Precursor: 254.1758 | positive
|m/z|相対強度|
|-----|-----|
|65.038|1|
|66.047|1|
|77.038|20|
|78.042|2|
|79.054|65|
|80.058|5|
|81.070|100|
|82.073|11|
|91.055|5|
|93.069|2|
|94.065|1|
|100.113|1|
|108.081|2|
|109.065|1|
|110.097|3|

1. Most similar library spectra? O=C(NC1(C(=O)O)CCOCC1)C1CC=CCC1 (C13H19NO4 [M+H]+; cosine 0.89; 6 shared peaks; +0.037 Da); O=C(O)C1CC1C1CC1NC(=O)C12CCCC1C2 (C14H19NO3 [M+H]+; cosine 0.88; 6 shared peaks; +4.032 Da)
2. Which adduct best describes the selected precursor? [M+H]+
3. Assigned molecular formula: C14H23NO3
4. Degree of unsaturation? 4
5. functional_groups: carboxylic acid, amide, pyrrolidine
6. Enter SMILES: CC1CC(C)N(C(=O)C2CCC(C(=O)O)CC2)C1
7. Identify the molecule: 4-(2,4-dimethylpyrrolidine-1-carbonyl)cyclohexane-1-carboxylic acid
8. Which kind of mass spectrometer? Bruker timsTOF Pro 2
9. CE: 60 eV
10. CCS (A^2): 161.6
